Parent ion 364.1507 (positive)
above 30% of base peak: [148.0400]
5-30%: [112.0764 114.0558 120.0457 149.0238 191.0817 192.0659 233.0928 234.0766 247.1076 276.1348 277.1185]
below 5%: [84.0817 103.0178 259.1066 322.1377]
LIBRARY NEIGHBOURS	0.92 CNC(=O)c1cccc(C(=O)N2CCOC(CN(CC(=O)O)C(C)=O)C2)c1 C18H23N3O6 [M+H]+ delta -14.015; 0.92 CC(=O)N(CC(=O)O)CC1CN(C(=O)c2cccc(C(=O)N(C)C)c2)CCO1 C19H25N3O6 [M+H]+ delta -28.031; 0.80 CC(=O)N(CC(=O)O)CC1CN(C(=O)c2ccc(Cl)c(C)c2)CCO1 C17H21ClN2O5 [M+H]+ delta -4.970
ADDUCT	[M+H]+
CANDIDATE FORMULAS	C17H21N3O6 (+1.1 ppm), C11H22N7O5P (+3.9 ppm), C11H25ClF2N5O2P (+8.8 ppm); 81 CHNOPSFCl formulas within 10 ppm
FORMULA	C17H21N3O6
FRAGMENTS	277.1185 C14H17N2O4+, 148.0400 C8H6NO2+, 112.0764 C6H10NO+
SMILES	CC(=O)N(CC(=O)O)CC1CN(C(=O)c2cccc(C(N)=O)c2)CCO1
NAME	2-(N-{[4-(3-carbamoylbenzoyl)morpholin-2-yl]methyl}acetamido)acetic acid
INSTRUMENT	Bruker timsTOF Pro 2
COLLISION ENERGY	40 eV
CCS	180.6
